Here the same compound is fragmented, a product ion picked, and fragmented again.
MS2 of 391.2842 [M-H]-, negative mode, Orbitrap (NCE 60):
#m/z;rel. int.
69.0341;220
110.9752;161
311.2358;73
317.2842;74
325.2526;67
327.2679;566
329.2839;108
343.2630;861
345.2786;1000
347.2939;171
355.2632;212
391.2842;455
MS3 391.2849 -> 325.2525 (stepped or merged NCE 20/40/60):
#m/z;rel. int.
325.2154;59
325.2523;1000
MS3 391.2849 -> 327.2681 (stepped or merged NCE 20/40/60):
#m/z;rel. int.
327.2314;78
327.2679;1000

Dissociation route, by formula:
C24H39O4- -(CH6O3)-> C23H33O-
C24H39O4- -(CH4O3)-> C23H35O-
{"formula": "C24H40O4", "name": "Deoxycholic acid", "smiles": "CC(CCC(=O)O)C1CCC2C3CCC4CC(O)CCC4(C)C3CC(O)C12C"}
